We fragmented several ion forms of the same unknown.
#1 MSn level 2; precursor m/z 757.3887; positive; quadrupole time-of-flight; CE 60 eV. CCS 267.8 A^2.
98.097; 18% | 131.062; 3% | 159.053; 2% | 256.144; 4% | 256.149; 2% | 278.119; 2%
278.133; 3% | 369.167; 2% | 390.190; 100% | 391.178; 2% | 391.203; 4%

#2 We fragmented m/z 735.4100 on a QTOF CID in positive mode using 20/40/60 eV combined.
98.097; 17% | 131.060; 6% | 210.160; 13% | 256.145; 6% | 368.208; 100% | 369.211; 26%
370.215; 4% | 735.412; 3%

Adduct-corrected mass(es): 367.1997 from 757.3887 as [2M+Na]+; 367.2014 from 735.4100 as [2M+H]+.
{"formula": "C20H25N5O2", "fragments": "from the [2M+Na]+ precursor, 390.190 C20H25N5NaO2+; 256.144 C15H18N3O+; 131.062 C8H7N2+; 98.097 C6H12N+", "smiles": "c1(C(C)C)nc(C2CCCCCN2C(=O)Cc2c[nH]c3ncccc23)no1"}
